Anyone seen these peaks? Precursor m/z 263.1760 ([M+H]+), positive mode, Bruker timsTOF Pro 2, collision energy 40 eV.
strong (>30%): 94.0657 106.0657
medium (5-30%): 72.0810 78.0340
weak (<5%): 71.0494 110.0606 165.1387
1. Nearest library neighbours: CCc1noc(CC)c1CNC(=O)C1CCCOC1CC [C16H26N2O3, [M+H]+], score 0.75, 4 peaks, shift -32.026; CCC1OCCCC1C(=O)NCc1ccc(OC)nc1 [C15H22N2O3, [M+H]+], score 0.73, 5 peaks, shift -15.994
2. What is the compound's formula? C15H22N2O2
3. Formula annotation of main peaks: 106.0657 C7H8N+; 94.0657 C6H8N+; 72.0810 C4H10N+
4. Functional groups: amide, alcohol, pyridine
5. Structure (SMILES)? CCCN(CCc1ccccn1)C(=O)C1(O)CCC1
6. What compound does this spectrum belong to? 1-hydroxy-N-propyl-N-[2-(pyridin-2-yl)ethyl]cyclobutane-1-carboxamide
